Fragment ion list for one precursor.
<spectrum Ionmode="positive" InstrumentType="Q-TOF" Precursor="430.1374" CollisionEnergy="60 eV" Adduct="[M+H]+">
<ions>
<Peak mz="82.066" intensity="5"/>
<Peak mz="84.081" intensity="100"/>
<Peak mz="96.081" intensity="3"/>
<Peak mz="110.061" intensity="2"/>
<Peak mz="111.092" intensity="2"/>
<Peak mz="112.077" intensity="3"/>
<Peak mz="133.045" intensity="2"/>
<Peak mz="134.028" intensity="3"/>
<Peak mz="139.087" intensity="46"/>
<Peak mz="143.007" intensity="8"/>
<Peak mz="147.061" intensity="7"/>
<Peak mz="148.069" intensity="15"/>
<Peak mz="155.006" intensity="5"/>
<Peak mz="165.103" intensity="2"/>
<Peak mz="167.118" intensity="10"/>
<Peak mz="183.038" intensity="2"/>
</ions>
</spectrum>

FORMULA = C19H25ClFN3O3S
SMILES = C1(N2CCCS2(=O)=O)CCCN(C(=O)NCC2(c3ccc(F)cc3Cl)CC2)C1
